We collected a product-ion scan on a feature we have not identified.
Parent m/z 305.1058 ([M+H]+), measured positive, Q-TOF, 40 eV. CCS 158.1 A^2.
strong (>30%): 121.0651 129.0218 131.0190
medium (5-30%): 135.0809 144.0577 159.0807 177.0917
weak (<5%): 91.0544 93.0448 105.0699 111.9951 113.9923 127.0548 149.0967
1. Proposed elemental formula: C16H17ClN2O2
2. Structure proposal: COc1ccc(CCCC(=O)Nc2ncccc2Cl)cc1
